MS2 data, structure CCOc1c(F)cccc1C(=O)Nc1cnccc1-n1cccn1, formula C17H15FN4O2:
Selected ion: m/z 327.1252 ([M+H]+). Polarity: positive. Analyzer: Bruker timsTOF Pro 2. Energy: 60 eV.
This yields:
231.0567 17 C12H8FN2O2+
202.0540 14 C11H7FN2O+
187.0617 26 C9H7N4O+
159.0667 38 C8H7N4+
149.0401 14 C9H6FO+
139.0193 100 C7H4FO2+
134.0714 27
133.0636 21 C9H9O+
132.0571 24
111.0245 30 C6H4FO+
91.0546 12 C7H7+
83.0297 58 C5H4F+
CCS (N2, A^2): 173.7
